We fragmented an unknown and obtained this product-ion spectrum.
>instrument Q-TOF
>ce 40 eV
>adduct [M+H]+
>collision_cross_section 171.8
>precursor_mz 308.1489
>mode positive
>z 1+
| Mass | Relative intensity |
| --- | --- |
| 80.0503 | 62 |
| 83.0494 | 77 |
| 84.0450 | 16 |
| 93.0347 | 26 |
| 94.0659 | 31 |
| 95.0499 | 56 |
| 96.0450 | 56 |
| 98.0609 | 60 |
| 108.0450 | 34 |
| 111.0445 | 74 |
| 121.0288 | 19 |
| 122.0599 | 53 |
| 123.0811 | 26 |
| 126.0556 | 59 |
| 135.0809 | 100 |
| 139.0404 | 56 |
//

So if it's [M+H]+, the molecule itself is 308.1489 - 1.0073 = 307.1416 Da.
The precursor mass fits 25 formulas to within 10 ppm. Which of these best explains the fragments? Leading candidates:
C16H21NO5 -1.1 ppm, 100%
C10H22N5O4P +2.2 ppm, 98%
C9H21N7O3S -3.4 ppm, 98%
C9H18FN7O4 +3.9 ppm, 98%
C12H17N7O3 +7.6 ppm, 100%
NOTE: C16H21NO5 and C12H17N7O3 tie on coverage -> reporting C16H21NO5 (-1.1 ppm, RDBE 7)
Proposed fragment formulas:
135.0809 C9H11O+, loss of C7H11NO4
126.0556 C6H8NO2+, loss of C10H14O3
111.0445 C6H7O2+, loss of C10H15NO3
98.0609 C5H8NO+, loss of C11H14O4
96.0450 C5H6NO+, loss of C11H16O4
83.0494 C5H7O+, loss of C11H15NO4
80.0503 C5H6N+, loss of C11H16O5
Pieces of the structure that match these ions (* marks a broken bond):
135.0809 *CC(C)(C)C(*)c1ccco1
83.0494 *C(*)c1ccco1
80.0503 *C1N(*)CC1(C)C
Hence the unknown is CC1(C)CN(C(=O)C2=CC(O)C(O)C(O)C2)C1c1ccco1, corresponding to C16H21NO5.
